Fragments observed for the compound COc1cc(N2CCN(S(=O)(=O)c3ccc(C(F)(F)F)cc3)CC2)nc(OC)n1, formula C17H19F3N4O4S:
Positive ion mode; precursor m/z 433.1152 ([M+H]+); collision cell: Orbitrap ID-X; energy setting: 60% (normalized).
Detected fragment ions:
strong (>30%): 154.0610 [C6H8N3O2+] 156.0767 [C6H10N3O2+] 168.0767 [C7H10N3O2+] 169.0846 [C7H11N3O2+] 180.0768 [C8H10N3O2+] 182.0925 [C8H12N3O2+] 209.1035 [C9H13N4O2+]
medium (5-30%): 140.0580 [C6H8N2O2+] 166.0611 [C7H8N3O2+] 196.1081 [C9H14N3O2+] 223.1191 [C10H15N4O2+]
weak (<5%): 87.0553 155.0686 155.0817 170.0921 [C7H12N3O2+] 194.0926 [C9H12N3O2+] 195.0874 [C8H11N4O2+] 433.1146 [C17H20F3N4O4S+]
